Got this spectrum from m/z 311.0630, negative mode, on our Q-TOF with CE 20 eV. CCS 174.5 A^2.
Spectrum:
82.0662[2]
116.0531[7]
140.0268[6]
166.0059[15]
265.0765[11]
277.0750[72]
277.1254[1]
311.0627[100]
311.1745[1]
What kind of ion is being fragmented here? [M-H]-. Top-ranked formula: C14H17ClN2O2S. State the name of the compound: N'-(2-chloro-4-methylphenyl)-N-methyl-N-(thiolan-3-yl)ethanediamide. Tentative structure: Cc1ccc(NC(=O)C(=O)N(C)C2CCSC2)c(Cl)c1.
